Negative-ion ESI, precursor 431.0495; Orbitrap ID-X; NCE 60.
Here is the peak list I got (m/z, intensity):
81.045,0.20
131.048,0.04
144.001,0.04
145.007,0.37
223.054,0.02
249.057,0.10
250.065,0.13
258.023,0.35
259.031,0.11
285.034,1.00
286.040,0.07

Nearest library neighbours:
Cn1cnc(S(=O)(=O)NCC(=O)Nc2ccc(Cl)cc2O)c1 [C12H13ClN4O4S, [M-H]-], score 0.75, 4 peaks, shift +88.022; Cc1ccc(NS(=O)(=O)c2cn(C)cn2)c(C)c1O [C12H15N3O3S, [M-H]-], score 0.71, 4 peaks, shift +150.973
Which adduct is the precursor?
[M-H]-
What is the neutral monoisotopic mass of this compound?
432.0572
Formula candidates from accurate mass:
C18H14ClFN6O2S (-0.9 ppm), C16H18F5O4PS (-3.7 ppm), C18H16F4N2O2S2 (-5.0 ppm); 174 CHNOPSFCl formulas within 5 ppm
Which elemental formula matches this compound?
C18H14ClFN6O2S
Loss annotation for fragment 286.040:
C6H5ClFN
Molecular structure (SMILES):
Cn1cc(S(=O)(=O)Nc2nc3ccccc3nc2Nc2ccc(F)c(Cl)c2)cn1
